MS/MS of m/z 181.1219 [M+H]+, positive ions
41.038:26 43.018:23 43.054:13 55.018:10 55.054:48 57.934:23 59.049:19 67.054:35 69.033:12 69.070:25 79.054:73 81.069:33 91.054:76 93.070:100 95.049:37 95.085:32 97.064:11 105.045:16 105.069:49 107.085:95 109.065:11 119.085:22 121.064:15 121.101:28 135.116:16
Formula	C11H16O2
Class	Organoheterocyclic compounds > Benzofurans
Np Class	Terpenoids / Apocarotenoids
Groups	lactone
Smiles	CC1(C)CCCC2(C)OC(=O)C=C12
Name	Dihydroactinidiolide
Reported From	Nicotiana tabacum, Vitis vinifera, Centipeda minima, Actinidia polygama and others
Instrument	Orbitrap ID-X
Collision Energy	60% (normalized)
